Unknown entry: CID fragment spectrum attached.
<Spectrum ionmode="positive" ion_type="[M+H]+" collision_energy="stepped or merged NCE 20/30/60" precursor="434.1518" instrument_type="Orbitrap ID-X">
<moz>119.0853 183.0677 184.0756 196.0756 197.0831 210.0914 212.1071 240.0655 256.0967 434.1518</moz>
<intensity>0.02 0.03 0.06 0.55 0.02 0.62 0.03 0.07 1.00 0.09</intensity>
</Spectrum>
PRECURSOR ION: C26H25ClNO3+
FORMULA: C26H24ClNO3
SMILES: CC(Oc1ccc2ncc(C=CC(=O)O)c(C3CC3)c2c1)c1c(Cl)cccc1C1CC1
